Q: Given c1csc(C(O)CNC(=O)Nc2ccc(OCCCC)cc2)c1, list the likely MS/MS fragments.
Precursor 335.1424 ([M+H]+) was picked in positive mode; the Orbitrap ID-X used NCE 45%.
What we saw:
pic 126.037 / 100
pic 99.026 / 20
pic 93.057 / 9
pic 97.010 / 6
pic 108.044 / 3
